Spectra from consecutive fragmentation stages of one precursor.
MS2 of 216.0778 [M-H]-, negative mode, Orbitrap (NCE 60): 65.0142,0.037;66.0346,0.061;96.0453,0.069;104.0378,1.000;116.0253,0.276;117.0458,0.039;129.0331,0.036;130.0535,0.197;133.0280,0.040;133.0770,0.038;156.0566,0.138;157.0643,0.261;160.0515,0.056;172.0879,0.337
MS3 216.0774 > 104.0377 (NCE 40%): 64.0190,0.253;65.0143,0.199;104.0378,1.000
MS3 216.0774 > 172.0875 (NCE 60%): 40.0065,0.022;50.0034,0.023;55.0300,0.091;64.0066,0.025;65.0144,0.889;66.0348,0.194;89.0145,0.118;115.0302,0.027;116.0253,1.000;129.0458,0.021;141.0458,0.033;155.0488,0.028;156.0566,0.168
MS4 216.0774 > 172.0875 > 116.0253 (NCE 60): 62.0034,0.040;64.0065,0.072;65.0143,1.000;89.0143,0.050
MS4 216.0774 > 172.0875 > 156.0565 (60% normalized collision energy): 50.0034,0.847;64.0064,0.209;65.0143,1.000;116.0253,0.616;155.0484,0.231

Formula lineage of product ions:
C11H10N3O2- -(CO2)-> C10H10N3- -(C4H8)-> C6H2N3-
C11H10N3O2- -(CO2)-> C10H10N3- -(CH4)-> C9H6N3-
Molecular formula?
C11H11N3O2
Give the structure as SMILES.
Cn1ncc2c(C(=O)O)cc(C3CC3)nc21
What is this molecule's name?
6-cyclopropyl-1-methyl-1H-pyrazolo[3,4-b]pyridine-4-carboxylic acid
